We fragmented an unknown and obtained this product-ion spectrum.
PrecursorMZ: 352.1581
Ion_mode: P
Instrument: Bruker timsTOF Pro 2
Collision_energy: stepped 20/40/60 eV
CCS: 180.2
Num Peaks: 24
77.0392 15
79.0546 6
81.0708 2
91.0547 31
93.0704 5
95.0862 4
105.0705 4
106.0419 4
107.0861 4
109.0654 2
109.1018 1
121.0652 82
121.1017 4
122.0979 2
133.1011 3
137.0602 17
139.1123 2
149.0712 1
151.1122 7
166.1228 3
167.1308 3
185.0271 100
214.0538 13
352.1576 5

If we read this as [M+H]+, the neutral should be 352.1581 - 1.0073 = 351.1508 Da.
Formula: C18H25NO4S, +1.1 ppm, RDBE 7 (one of 53 candidates at 10 ppm).
Major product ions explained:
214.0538 C9H12NO3S+, loss of C9H14O
185.0271 C8H9O3S+, loss of C10H17NO
151.1122 C10H15O+, loss of C8H11NO3S
121.0652 C8H9O+, loss of C10H17NO3S
105.0705 C8H9+, loss of C10H17NO4S
93.0704 C7H9+, loss of C11H17NO4S
91.0547 C7H7+, loss of C11H19NO4S
79.0546 C6H7+, loss of C12H19NO4S
77.0392 C6H5+, loss of C12H21NO4S; phenyl
Substructure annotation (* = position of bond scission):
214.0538 *CN(*)S(=O)(=O)c1ccc(OC)cc1C
185.0271 *S(=O)(=O)c1ccc(OC)cc1C
151.1122 *CC1(C(*)C2CC2)CCOCC1
121.0652 *c1ccc(OC)cc1C
Match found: C18H25NO4S / COc1ccc(S(=O)(=O)N2CC3(CCOCC3)C2C2CC2)c(C)c1
